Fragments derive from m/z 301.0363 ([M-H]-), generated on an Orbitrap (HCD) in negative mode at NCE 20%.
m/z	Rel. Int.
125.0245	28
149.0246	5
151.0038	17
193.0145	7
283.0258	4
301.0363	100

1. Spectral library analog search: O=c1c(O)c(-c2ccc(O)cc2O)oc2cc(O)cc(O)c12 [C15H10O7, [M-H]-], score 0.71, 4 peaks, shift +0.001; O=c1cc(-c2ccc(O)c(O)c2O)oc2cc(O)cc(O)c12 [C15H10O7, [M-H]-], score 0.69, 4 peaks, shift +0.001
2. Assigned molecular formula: C15H10O7
3. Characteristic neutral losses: H2O (water) to 283.0258
4. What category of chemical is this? Flavonoids
5. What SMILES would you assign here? O=c1c(O)c(-c2c(O)cccc2O)oc2cc(O)cc(O)c12
6. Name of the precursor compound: Viscidulin I
